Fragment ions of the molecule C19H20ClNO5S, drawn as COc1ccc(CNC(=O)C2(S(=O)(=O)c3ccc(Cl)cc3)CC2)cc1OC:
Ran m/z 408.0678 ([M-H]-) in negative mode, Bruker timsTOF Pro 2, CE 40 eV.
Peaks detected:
> 30 %: [276.0802 260.0487]
5–30 %: [245.0258 137.0608 [C8H9O2-] 111.0005 [C6H4Cl-] 246.0322 225.0794 150.0107 293.1059 314.0605]
≤ 5 %: [148.0398 [C8H6NO2-] 122.0369 258.0329 344.1036 293.1163 133.0155 102.0383 107.0135 138.0124]
Ion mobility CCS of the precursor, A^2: 193.1
